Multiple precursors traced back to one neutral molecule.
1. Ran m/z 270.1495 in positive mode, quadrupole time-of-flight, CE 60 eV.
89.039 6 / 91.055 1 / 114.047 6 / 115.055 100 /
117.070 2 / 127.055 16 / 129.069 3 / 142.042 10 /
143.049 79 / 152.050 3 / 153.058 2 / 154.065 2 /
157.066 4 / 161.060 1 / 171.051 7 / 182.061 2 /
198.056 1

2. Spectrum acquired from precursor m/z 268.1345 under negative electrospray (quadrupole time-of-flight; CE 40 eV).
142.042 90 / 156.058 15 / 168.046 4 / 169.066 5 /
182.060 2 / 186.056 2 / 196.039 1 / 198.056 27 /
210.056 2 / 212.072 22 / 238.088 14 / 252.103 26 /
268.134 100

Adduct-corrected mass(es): 269.1422 from 270.1495 as [M+H]+, 269.1418 from 268.1345 as [M-H]-.
Formula: C17H19NO2
Fragments: from the [M+H]+ precursor, 143.049 C10H7O+; 142.042 C10H6O+; 127.055 C10H7+; 115.055 C9H7+; 114.047 C9H6+
Smiles: CC1CCN(C(=O)c2cccc3cc(O)ccc23)C1C
Name: 5-(2,3-dimethylpyrrolidine-1-carbonyl)naphthalen-2-ol
